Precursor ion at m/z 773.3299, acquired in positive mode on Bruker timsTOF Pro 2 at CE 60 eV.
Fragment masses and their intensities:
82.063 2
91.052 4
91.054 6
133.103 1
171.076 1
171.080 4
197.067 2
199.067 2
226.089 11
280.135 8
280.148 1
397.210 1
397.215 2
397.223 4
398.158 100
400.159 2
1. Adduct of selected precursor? [2M+Na]+
2. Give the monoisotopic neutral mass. 375.1695
3. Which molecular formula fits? C21H21N5O2
4. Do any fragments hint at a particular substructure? 91.054 = benzyl/tropylium
5. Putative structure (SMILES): COc1ccc2cc(CNC(=O)c3cn(C)nc3-c3cnn(C)c3)ccc2c1
